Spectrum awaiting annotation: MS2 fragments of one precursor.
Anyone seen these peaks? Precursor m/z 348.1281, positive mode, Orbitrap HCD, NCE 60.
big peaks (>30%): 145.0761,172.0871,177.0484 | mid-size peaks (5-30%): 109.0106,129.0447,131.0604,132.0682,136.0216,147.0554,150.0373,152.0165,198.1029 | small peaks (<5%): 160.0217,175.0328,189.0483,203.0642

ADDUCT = [M+H]+
FORMULA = C19H17N5S
SMILES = c1ccc2nc(N3CCN(c4nsc5ccccc45)CC3)cnc2c1
